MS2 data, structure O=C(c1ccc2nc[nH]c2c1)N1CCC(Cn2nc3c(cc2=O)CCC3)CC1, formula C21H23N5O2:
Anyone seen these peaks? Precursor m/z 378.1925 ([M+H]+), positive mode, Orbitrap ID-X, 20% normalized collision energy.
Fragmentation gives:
42.020:2
98.096:5 C6H12N+
145.039:92 C8H5N2O+
216.149:5 C13H18N3+
232.144:3 C13H18N3O+
234.160:12 C13H20N3O+
378.192:100 C21H24N5O2+
